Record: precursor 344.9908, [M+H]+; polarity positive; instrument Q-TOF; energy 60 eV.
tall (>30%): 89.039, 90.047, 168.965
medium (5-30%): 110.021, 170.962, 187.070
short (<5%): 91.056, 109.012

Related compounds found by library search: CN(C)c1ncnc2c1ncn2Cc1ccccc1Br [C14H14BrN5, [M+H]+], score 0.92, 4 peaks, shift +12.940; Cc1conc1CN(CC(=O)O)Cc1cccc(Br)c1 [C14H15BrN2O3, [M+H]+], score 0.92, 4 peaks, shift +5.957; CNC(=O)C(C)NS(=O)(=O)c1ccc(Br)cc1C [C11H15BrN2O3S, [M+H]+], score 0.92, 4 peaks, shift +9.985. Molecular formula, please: C12H13BrN2O3S. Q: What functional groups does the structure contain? amide; sulfonamide; benzene ring; aryl bromide; alkyne. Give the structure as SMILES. C#CCNC(=O)CNS(=O)(=O)c1ccc(Br)cc1C. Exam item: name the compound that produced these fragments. 2-(4-bromo-2-methylbenzenesulfonamido)-N-(prop-2-yn-1-yl)acetamide.
